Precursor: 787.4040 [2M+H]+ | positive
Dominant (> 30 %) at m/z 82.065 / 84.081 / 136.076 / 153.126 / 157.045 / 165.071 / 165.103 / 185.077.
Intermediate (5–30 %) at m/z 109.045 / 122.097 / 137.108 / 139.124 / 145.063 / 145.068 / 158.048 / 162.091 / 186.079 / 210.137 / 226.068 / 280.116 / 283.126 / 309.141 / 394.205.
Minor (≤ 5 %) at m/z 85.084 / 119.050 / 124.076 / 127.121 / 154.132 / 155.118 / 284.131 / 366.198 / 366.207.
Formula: C19H25F2N5O2
Fragments: 185.077 C10H11F2O+, 157.045 C8H7F2O+, 84.081 C5H10N+
Smiles: c1(C(CC)NC(=O)c2nnn(C3CCNCC3)c2C)ccccc1OC(F)F
Instrument: Bruker timsTOF Pro 2
Collision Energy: 60 eV
Ccs: 286.2
